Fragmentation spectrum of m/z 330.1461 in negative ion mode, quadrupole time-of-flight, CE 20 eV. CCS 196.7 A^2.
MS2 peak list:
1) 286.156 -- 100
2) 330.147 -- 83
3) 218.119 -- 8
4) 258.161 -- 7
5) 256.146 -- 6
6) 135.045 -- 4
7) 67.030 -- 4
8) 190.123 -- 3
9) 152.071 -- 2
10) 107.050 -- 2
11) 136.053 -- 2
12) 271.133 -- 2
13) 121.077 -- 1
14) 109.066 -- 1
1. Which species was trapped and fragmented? [M-H]-
2. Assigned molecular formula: C17H21N3O4
3. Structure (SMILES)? C(=O)(c1ccoc1C(C)C)N1CCC(n2cc(C(=O)O)cn2)CC1
